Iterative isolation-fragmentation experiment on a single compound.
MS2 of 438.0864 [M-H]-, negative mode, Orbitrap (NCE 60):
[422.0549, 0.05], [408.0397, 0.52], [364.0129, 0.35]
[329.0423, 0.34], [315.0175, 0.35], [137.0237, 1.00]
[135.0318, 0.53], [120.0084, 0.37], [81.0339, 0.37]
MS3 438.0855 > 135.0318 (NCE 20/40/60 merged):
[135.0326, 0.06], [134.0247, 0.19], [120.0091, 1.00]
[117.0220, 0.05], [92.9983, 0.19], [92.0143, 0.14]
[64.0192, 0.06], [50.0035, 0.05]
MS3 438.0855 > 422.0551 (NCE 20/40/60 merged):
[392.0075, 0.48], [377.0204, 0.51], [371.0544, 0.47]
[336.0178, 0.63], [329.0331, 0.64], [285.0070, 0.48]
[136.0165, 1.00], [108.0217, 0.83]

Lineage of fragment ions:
C22H17ClN3O5- -(CH4)-> C21H13ClN3O5-
FORMULA: C22H18ClN3O5
SMILES: COc1cc(C(=O)Nc2ccc(Cl)c(-c3nc4ncccc4o3)c2)cc(OC)c1OC
